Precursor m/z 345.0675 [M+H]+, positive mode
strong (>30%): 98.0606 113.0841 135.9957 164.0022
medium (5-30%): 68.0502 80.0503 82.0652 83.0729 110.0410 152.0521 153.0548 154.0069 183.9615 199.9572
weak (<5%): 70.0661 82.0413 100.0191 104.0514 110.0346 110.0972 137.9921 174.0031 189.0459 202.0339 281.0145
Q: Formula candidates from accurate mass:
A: C14H17ClN2O4S (+1.4 ppm), C20H9FN2O3 (+1.5 ppm), C17H14Cl2N4 (+2.0 ppm), C11H16Cl2F2N4O2 (-4.7 ppm); 123 CHNOPSFCl formulas within 10 ppm
Q: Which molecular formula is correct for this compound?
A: C14H17ClN2O4S
Q: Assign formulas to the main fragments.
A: 199.9572 C7H3ClNO2S+; 135.9957 C7H3ClN+; 113.0841 C6H11NO+; 98.0606 C5H8NO+; 83.0729 C5H9N+
Q: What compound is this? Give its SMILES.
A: COCC1CC(OC)CN1S(=O)(=O)c1ccc(C#N)c(Cl)c1
Q: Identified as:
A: 2-chloro-4-{[(2S,4S)-4-methoxy-2-(methoxymethyl)pyrrolidin-1-yl]sulfonyl}benzonitrile
Q: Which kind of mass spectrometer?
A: Bruker timsTOF Pro 2
Q: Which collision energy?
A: 40 eV
Q: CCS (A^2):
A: 173.1
